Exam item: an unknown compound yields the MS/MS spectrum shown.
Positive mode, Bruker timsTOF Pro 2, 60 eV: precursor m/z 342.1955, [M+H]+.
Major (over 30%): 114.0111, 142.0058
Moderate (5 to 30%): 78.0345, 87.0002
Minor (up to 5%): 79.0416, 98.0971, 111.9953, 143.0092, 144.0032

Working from [M+H]+: M = 342.1955 - 1.0073 = 341.1882 Da.
Q: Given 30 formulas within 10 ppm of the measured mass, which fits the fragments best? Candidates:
C17H28ClN3O2 +3.6 ppm, 96%
C15H24FN5O3 +5.6 ppm, 99%
C17H25F2N3O2 -9.6 ppm, 97%
Product-ion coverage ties C17H28ClN3O2 with C15H24FN5O3; formula assigned as C17H28ClN3O2 (+3.6 ppm, RDBE 5).
Consistent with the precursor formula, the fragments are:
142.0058 C6H5ClNO+, loss of C11H24N2O
114.0111 C5H5ClN+, loss of C12H24N2O2
78.0345 C5H4N+, loss of C12H25ClN2O2
Our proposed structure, CC(C)N(CCO)CC1CCN(C(=O)c2cc(Cl)cn2C)CC1, matches the formula C17H28ClN3O2.
